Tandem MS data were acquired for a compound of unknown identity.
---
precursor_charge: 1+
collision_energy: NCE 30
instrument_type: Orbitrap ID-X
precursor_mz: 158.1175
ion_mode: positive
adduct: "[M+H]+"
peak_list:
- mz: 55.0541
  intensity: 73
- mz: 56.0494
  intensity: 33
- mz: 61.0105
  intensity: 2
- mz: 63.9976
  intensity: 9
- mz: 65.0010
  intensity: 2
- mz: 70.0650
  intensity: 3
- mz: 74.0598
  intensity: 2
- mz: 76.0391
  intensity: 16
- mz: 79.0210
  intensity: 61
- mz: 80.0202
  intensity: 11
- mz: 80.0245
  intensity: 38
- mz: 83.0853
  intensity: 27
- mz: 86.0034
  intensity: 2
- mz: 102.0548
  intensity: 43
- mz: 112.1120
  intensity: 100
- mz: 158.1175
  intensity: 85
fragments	112.1120 C7H14N+; 102.0548 C4H8NO2+; 55.0541 C4H7+
neutral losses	CH2O2 (formic acid (or H2O + CO)) to 112.1120
formula	C8H15NO2
smiles	O=C(O)CN1C(C)CCC1C
